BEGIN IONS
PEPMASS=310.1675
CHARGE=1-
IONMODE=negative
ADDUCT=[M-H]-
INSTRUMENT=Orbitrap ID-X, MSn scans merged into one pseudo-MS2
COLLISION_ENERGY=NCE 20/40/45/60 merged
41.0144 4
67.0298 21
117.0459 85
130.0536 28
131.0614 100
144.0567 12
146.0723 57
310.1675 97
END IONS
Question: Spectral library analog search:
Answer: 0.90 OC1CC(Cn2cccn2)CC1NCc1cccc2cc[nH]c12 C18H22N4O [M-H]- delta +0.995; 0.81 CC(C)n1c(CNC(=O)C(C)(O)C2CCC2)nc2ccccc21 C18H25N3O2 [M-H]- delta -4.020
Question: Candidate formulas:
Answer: C17H21N5O (+0.5 ppm), C13H26FNO6 (+1.2 ppm), C9H25N7O3S (+2.6 ppm), C15H26N3O2P (-4.8 ppm); 10 CHNOPSFCl formulas within 5 ppm
Question: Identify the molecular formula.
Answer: C17H21N5O
Question: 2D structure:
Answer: OC1CC(Cn2cccn2)CC1NCc1cccc2cn[nH]c12
Question: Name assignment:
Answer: rac-(1R,2R)-2-{[(1H-indazol-7-yl)methyl]amino}-4-[(1H-pyrazol-1-yl)methyl]cyclopentan-1-ol
